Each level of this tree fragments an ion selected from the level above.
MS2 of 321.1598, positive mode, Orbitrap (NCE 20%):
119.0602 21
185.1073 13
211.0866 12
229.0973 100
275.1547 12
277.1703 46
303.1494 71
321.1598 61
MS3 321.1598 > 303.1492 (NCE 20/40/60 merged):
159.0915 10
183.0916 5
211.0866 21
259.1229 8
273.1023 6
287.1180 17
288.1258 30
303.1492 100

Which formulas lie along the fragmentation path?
C20H21N2O2+ -(H2O)-> C20H19N2O+
- Adduct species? [M+H]+
- Neutral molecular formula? C20H20N2O2
- Putative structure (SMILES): C1C2=C(C(=O)OC1C)C(c1ccc(C)cc1)Nc1ccccc1N2
